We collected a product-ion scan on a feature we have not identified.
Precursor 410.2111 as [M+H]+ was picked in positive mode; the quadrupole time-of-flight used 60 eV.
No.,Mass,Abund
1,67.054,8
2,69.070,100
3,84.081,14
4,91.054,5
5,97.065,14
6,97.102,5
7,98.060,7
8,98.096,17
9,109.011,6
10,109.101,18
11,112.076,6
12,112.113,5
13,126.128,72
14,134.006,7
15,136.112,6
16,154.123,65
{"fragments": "154.123 C9H16NO+; 126.128 C8H16N+; 69.070 C5H9+", "formula": "C20H31N3O4S", "name": "2,6-dimethyl-N-{[2-(morpholine-4-sulfonyl)phenyl]methyl}azepane-1-carboxamide", "smiles": "CC1CCCC(C)N(C(=O)NCc2ccccc2S(=O)(=O)N2CCOCC2)C1"}
